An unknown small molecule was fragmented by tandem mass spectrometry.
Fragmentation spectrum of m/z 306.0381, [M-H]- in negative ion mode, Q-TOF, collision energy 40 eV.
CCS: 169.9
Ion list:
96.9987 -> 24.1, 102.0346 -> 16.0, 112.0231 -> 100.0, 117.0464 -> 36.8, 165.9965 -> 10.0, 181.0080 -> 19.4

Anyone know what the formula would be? C13H13N3O2S2
Annotated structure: Cc1csc(CCNS(=O)(=O)c2cccc(C#N)c2)n1
Molecule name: 3-cyano-N-[2-(4-methyl-1,3-thiazol-2-yl)ethyl]benzene-1-sulfonamide
